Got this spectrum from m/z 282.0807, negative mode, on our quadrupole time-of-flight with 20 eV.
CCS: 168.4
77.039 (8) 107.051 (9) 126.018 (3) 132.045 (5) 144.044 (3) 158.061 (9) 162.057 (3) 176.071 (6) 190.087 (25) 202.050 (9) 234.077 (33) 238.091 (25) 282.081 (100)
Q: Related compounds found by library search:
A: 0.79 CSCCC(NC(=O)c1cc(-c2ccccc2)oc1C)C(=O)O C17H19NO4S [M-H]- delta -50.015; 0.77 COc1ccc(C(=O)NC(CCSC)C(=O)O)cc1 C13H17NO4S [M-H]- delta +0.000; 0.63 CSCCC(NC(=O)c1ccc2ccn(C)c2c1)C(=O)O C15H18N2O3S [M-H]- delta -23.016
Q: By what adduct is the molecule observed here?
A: [M-H]-
Q: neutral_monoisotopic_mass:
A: 283.0878
Q: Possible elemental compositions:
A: C13H17NO4S (+0.5 ppm), C10H15F2NO6 (+4.4 ppm), C15H19Cl2N (-5.2 ppm); 28 CHNOPSFCl formulas within 10 ppm
Q: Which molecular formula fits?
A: C13H17NO4S
Q: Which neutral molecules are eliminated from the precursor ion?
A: CO2 (carbon dioxide) to 238.091, CH4S (methanethiol) to 234.077
Q: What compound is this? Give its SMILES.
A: COc1ccccc1C(=O)NC(CCSC)C(=O)O
